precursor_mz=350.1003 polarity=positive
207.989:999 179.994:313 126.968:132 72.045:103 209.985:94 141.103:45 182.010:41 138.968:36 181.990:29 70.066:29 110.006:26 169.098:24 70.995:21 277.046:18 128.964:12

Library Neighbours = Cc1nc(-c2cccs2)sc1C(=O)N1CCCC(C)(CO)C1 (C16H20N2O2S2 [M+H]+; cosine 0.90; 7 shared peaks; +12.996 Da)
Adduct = [M+H]+
Candidate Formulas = C16H19N3O2S2 (+3.3 ppm), C13H20F5NS2 (-7.8 ppm), C8H18ClF2N7O2S (+8.9 ppm), C10H24ClN3O4S2 (+9.6 ppm); 94 CHNOPSFCl formulas within 10 ppm
Formula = C16H19N3O2S2
Precursor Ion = C16H20N3O2S2+
Diagnostic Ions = 70.066 = pyrrolinium (proline/pyrrolidine immonium)
Groups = amide, pyrrolidine, thiophene, thiazole
Smiles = Cc1nc(-c2cccs2)sc1C(=O)N1CCCC1C(=O)N(C)C
Instrument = Bruker timsTOF Pro 2
Collision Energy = 40 eV
Ccs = 183.2
